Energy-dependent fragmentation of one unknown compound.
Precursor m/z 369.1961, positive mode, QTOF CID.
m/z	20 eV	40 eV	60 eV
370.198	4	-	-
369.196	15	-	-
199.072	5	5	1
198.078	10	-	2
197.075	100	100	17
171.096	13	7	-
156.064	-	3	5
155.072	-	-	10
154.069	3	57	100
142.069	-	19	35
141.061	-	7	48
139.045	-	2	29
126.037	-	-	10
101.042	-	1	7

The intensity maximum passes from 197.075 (C9H13N2OS+) at low energy to 154.069 (C8H12NS+) at high energy.
PRECURSOR_TYPE: [M+H]+
Fragment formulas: 197.075 C9H13N2OS+, 171.096 C8H15N2S+, 154.069 C8H12NS+, 142.069 C7H12NS+, 141.061 C7H11NS+, 139.045 C7H9NS+, 126.037 C6H8NS+
Q: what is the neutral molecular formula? C17H28N4O3S
Elucidated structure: CCOC(=O)N1CCC(NC(=O)NCCc2nc(CC)c(C)s2)CC1
